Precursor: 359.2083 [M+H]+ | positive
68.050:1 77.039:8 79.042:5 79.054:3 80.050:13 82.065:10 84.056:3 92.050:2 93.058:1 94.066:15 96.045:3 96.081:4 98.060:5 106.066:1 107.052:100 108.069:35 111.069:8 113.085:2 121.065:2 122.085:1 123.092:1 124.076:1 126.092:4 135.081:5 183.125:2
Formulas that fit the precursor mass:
C19H26N4O3 (+1.5 ppm), C17H28F2N4S (+2.1 ppm), C16H32F2O4S (+5.8 ppm), C19H26F4N2 (-6.1 ppm); 45 CHNOPSFCl formulas within 10 ppm
Top-ranked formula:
C19H26N4O3
What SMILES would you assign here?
CCOc1ccc(CCC(=O)N2CC(OC)C(c3cn(C)nn3)C2)cc1
MS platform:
Bruker timsTOF Pro 2
Energy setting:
60 eV
Collision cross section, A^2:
184.6
